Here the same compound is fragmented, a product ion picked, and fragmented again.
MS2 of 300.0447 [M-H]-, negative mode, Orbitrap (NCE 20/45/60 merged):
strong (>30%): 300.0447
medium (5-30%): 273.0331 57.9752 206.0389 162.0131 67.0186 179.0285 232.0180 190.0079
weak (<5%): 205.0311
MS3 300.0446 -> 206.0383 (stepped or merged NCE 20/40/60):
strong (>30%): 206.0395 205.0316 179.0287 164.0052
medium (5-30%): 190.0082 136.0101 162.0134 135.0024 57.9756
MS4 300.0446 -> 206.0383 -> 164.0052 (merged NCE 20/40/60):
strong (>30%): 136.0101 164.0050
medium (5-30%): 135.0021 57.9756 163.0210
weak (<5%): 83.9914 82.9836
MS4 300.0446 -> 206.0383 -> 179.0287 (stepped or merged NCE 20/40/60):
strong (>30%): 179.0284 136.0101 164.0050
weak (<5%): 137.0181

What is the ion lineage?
C14H10N3O3S- -(C5H2O2)-> C9H8N3OS- -(C2H4N)-> C7H4N2OS-
C14H10N3O3S- -(C5H2O2)-> C9H8N3OS- -(CHN)-> C8H7N2OS-
1. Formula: C14H11N3O3S
2. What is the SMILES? CC(=O)Nc1ccc2nc(NC(=O)c3ccco3)sc2c1
